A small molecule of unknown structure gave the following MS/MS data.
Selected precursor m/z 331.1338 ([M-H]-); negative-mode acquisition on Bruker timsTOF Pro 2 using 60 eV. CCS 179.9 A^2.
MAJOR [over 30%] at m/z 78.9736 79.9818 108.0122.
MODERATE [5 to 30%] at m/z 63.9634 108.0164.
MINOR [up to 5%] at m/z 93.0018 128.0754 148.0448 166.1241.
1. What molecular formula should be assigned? C14H24N2O5S
2. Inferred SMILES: N1(C(=O)C2CCN(S(=O)(=O)CC)CC2)CCCC(C(=O)O)C1
